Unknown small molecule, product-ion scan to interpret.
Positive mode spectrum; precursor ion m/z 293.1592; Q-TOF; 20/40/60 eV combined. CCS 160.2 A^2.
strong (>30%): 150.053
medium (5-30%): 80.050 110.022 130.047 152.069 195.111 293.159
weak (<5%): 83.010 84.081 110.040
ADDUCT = [M+H]+
FORMULA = C12H19F3N4O
SMILES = CCc1nc(CN(C)C2CCN(CC(F)(F)F)C2)no1
